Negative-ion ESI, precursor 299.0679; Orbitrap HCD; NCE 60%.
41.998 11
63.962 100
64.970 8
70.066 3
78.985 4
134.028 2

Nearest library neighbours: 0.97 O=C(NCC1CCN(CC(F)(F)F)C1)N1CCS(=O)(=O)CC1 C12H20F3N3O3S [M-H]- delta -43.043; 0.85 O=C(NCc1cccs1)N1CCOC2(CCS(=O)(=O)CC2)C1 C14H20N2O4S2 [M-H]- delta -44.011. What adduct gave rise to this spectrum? [M-H]-. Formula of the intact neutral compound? C10H15F3N2O3S. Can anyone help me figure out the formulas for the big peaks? 78.985 CH3O2S-, 70.066 C4H8N-, 64.970 HO2S-, 63.962 O2S-, 41.998 CNO-. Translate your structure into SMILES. O=C(NCC1(C(F)(F)F)CC1)N1CCS(=O)(=O)CC1.
